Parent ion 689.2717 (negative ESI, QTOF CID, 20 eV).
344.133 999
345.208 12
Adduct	[2M-H]-
Formula	C17H17F2N5O
Fragments	344.133 C17H16F2N5O-
